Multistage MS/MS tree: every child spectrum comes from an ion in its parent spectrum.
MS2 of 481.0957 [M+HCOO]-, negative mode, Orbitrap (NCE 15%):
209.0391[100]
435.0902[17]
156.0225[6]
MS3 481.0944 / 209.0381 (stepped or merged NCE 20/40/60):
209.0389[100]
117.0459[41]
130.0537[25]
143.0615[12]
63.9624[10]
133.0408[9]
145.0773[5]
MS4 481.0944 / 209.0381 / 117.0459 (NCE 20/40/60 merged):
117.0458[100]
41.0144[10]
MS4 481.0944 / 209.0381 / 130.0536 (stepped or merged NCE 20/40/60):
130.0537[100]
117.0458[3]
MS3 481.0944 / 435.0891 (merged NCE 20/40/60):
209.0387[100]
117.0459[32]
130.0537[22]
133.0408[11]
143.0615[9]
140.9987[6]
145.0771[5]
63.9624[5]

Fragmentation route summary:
C20H22ClN4O6S-, minus CH2O2 gives C19H20ClN4O4S-
1. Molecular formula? C19H21ClN4O4S
2. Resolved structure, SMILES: COc1ccc(Cl)cc1NC(=O)NCCN1c2ccccc2N(C2CC2)S1(=O)=O
